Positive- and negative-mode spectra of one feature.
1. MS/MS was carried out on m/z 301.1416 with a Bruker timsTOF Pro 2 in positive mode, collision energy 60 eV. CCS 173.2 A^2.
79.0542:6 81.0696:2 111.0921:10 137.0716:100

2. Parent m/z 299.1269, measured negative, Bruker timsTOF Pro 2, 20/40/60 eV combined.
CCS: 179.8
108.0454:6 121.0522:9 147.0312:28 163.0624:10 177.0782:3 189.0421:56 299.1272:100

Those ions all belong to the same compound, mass 300.1343 from 301.1416 as [M+H]+; 300.1342 from 299.1269 as [M-H]-.
Formula: C14H16N6O2
Fragments: from the [M-H]- precursor, 189.0421 C8H5N4O2-, 163.0624 C7H7N4O-, 147.0312 C6H3N4O-, 121.0522 C5H5N4-, 108.0454 C6H6NO-
Smiles: Cc1ccc(-c2nnc(NC(=O)c3c(C)nn(C)c3C)[nH]2)o1
